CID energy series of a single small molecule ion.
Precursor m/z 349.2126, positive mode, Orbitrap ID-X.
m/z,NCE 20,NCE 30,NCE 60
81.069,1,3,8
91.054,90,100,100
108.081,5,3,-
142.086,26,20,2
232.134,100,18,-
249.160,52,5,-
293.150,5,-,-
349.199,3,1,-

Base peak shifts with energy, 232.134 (C14H18NO2+) first, then 91.054 (C7H7+) at the top of the ramp.
Question: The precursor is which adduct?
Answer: [M+H]+
Question: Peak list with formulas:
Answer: 249.160 C14H21N2O2+; 232.134 C14H18NO2+; 142.086 C7H12NO2+; 91.054 C7H7+
Question: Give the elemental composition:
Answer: C19H28N2O4
Question: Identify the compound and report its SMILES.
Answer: CC(C)(C)OC(=O)NC1CCCC(NC(=O)OCc2ccccc2)C1
